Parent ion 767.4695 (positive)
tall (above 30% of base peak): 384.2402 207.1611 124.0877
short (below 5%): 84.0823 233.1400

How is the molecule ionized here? [2M+H]+
Mass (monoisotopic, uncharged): 383.2321
Identify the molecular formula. C21H29N5O2
Assigned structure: CCOc1ccccc1CNC(=O)N1CCCCC1c1nnc2n1CCCC2
Instrument: Bruker timsTOF Pro 2
Which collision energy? stepped 20/40/60 eV
CCS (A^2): 272.1
